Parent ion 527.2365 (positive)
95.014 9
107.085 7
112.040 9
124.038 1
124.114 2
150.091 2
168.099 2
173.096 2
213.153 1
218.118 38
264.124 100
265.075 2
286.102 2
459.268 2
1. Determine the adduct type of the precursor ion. [2M+H]+
2. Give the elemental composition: C14H17NO4
3. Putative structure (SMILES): C1C2CCCCC2N(C(=O)c2ccco2)C1C(=O)O
4. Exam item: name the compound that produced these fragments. 1-(furan-2-carbonyl)-octahydro-1H-indole-2-carboxylic acid
5. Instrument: Bruker timsTOF Pro 2
6. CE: 20/40/60 eV combined
7. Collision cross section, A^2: 223.1
